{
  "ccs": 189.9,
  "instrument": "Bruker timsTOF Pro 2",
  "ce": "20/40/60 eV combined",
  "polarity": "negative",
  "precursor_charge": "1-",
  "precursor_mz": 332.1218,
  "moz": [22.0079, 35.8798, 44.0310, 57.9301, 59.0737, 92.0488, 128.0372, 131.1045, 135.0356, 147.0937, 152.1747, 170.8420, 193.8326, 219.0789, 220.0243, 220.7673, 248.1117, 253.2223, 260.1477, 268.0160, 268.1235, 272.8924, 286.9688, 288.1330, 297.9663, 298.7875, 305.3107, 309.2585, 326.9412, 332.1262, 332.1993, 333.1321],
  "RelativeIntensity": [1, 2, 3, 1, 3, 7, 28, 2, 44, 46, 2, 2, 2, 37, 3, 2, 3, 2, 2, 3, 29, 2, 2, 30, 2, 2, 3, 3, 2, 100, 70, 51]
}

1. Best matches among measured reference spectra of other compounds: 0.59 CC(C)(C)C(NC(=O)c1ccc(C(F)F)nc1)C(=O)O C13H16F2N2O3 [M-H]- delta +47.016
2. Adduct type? [M-H]-
3. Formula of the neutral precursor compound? C17H17F2N3O2
4. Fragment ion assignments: 288.1330 C16H16F2N3-; 268.1235 C16H15FN3-; 128.0372 C8H4N2-; 92.0488 C6H6N-
5. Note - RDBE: 10
6. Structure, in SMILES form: Fc1ccc(F)cc1N1CCN(Cc2ncccc2C(=O)O)CC1
